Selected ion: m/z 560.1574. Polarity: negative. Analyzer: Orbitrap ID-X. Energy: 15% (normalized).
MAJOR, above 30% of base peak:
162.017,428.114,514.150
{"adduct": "[M+HCOO]-", "formula": "C27H25ClF3N3O2", "fragments": "514.150 C27H24ClF3N3O2-; 162.017 C6H3F3NO-", "neutral_losses": "CH2O2 (formic acid from the adduct) to 514.150", "class": "Stilbenes", "smiles": "CC(NC(=O)C(C)(C)Oc1ccc(C(F)(F)F)cn1)C(Cc1ccc(Cl)cc1)c1cccc(C#N)c1"}
